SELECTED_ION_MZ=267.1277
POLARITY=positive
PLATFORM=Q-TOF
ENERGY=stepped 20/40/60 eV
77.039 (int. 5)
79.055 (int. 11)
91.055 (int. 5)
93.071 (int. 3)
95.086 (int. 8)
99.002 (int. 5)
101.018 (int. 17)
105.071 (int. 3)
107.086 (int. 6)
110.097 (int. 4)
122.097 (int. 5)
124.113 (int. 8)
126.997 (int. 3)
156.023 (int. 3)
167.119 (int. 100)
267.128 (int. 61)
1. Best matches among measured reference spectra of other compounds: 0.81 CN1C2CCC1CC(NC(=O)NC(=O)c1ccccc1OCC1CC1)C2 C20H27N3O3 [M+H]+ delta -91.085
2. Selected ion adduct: [M+H]+
3. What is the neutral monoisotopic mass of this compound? 266.1201
4. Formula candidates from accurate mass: C12H18N4OS (+1.1 ppm), C10H20FN2O3P (+3.3 ppm), C9H16F6N2 (-5.1 ppm), C11H23ClN2OS (-5.8 ppm), C11H22O5S (+6.1 ppm); 18 CHNOPSFCl formulas within 10 ppm
5. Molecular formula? C12H18N4OS
6. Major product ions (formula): 167.119 C9H15N2O+; 124.113 C8H14N+; 101.018 C3H5N2S+; 95.086 C7H11+; 79.055 C6H7+
7. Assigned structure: Cc1nnc(C(=O)NCC23CCCC2NCC3)s1
